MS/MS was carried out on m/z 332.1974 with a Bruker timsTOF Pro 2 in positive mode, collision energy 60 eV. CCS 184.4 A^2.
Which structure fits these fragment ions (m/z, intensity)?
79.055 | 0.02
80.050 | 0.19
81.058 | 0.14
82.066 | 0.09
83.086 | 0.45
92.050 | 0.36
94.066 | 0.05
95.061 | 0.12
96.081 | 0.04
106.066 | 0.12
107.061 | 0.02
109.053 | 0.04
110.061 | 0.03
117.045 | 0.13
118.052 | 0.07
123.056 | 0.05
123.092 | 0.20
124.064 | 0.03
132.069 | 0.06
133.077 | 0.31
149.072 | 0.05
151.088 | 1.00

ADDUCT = [M+H]+
FORMULA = C18H25N3O3
RDBE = 8
GROUPS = amide; pyridine
SMILES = Cc1ccc2c(n1)OCCN2C(=O)C(C)NC(=O)C1CCCCC1
